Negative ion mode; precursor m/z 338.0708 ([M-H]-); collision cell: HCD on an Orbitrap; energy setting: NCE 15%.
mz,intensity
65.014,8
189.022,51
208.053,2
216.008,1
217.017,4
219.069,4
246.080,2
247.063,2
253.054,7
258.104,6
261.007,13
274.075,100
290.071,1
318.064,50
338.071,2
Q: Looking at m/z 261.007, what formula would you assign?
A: C12H6ClN2O3-
Q: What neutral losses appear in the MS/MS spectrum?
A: FH (hydrogen fluoride) to 318.064
Q: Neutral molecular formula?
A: C15H15ClFN3O3
Q: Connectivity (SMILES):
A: CCCN(Cc1c(F)cccc1Cl)C(=O)c1cc(C(=O)O)[nH]n1
